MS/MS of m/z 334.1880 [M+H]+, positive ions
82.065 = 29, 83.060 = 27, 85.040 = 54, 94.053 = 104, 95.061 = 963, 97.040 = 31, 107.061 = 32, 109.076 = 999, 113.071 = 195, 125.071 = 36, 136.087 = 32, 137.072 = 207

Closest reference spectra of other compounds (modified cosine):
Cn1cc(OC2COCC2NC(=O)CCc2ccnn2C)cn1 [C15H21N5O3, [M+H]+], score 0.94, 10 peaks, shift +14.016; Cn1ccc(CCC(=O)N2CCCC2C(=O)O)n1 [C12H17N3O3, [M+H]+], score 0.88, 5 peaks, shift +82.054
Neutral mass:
333.1801
Possible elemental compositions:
C11H26F3N5OS (-0.9 ppm), C13H24FN5O4 (-1.5 ppm), C16H23N5O3 (+1.9 ppm), C16H31NO2S2 (+3.3 ppm), C16H26ClF2N3 (+7.2 ppm); 23 CHNOPSFCl formulas within 10 ppm
Which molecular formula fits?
C16H23N5O3
Mass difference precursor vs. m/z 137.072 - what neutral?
C9H15N3O2
Which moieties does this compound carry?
amide, pyrazole
Enter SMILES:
CCn1cc(OC2COCC2NC(=O)CCc2ccnn2C)cn1
MS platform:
Bruker timsTOF Pro 2
Which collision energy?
60 eV
Collision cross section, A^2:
172.2
